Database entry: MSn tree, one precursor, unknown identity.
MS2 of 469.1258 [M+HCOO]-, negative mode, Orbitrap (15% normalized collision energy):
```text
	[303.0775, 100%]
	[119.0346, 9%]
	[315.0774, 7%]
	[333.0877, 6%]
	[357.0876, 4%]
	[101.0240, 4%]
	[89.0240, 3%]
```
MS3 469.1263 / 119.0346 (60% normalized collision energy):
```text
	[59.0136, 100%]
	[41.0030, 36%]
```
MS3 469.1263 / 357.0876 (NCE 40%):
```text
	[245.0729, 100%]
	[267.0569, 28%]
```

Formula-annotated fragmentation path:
C22H26ClO9-, minus C18H19ClO5 gives C4H7O4-
C22H26ClO9-, minus C2H8O5 gives C20H18ClO4-
{"formula": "C21H25ClO7", "smiles": "CCOc1ccc(Cc2cc(C3(O)OC(CO)C(O)C(O)C3O)ccc2Cl)cc1", "name": "Dapagliflozin impurity"}
